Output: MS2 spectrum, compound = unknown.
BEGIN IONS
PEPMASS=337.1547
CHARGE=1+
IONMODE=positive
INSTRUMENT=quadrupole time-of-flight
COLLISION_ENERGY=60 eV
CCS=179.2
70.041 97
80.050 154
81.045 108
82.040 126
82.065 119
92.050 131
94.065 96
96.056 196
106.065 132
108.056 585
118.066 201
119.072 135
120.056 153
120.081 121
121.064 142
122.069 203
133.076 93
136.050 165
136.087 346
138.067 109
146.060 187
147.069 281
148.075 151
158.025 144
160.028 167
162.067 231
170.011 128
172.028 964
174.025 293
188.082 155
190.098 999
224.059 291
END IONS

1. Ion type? [M+H]+
2. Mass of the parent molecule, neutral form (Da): 336.1465
3. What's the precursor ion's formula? C15H22ClN6O+
4. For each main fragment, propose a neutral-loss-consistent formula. 224.059 C10H11ClN3O+; 190.098 C10H12N3O+; 172.028 C6H7ClN3O+; 160.028 C5H7ClN3O+; 136.087 C7H10N3+; 136.050 C6H6N3O+; 108.056 C5H6N3+; 96.056 C4H6N3+
5. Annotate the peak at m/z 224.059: C10H11ClN3O+
6. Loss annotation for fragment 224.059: C5H11N3
7. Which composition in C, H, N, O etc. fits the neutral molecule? C15H21ClN6O
8. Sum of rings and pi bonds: 8
9. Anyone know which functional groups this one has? aniline nitrogen, piperidine, aryl chloride
10. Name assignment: 4-chloro-2-methyl-5-{4-[4-(propan-2-yl)-4H-1,2,4-triazol-3-yl]piperidin-1-yl}-2,3-dihydropyridazin-3-one
11. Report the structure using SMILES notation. CC(C)n1cnnc1C1CCN(c2cnn(C)c(=O)c2Cl)CC1
